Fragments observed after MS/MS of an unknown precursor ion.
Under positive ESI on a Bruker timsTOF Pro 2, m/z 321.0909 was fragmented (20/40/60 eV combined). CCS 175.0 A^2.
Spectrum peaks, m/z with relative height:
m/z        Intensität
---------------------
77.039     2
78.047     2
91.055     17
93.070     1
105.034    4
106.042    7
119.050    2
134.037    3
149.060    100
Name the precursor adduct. [M+H]+. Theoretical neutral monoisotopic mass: 320.0831. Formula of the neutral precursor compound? C15H16N2O4S. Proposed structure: COc1cc(C)ccc1C(=O)NC(C)c1ncc(C(=O)O)s1.
